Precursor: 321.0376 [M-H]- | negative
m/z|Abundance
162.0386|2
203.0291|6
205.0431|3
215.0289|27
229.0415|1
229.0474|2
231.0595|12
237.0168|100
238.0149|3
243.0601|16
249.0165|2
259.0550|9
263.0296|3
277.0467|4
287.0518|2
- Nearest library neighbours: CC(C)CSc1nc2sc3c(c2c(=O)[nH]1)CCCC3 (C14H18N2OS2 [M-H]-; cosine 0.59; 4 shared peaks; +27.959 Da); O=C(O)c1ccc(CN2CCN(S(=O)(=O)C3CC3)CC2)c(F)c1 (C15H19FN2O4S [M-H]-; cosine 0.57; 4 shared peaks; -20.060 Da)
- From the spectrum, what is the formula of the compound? C14H14N2O3S2
- Identify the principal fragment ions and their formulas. 277.0467 C13H13N2OS2-, 237.0168 C10H9N2OS2-, 203.0291 C10H7N2OS-
- Common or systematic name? 5-[(2-oxooxolan-3-yl)sulfanyl]-8-thia-4,6-diazatricyclo[7.4.0.0,2,7]trideca-1(9),2(7),5-trien-3-one
- Best-matching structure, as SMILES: O=C1OCCC1Sc1nc2sc3c(c2c(=O)[nH]1)CCCC3
- Instrument: Bruker timsTOF Pro 2
- CE: 40 eV
- CCS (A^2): 174.8
